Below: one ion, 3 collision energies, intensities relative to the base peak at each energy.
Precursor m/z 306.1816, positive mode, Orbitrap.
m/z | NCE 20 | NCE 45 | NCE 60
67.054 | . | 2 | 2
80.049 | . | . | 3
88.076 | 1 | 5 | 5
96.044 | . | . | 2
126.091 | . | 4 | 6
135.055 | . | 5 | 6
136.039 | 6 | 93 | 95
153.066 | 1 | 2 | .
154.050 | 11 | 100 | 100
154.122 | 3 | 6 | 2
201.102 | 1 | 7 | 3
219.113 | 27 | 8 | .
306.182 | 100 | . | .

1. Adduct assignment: [M+H]+
2. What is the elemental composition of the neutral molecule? C16H23N3O3
3. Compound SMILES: Cn1cccc(C(=O)NCC2(N3CCOCC3)CCC2)c1=O
